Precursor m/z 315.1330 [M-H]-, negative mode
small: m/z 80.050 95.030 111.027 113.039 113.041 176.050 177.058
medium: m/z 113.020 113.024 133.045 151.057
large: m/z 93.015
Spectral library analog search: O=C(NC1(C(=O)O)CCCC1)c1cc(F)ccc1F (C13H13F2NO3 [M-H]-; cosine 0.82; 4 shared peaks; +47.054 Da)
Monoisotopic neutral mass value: 316.1399
Which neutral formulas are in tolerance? C15H19F3N2O2 (+1.3 ppm), C11H26FN2O3PS (+5.4 ppm), C17H20N2O4 (-6.4 ppm), C10H20N8O2S (-8.6 ppm), C10H26ClN4O3P (-8.9 ppm); 42 CHNOPSFCl formulas within 10 ppm
Molecular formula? C15H19F3N2O2
Contained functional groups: alcohol, urea, benzene ring, pyrrolidine, aryl fluoride
Report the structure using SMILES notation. CCC(NC(=O)N1CC(F)CC1CO)c1ccc(F)cc1F
Instrument: Bruker timsTOF Pro 2
Which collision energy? 60 eV
Collision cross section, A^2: 170.7
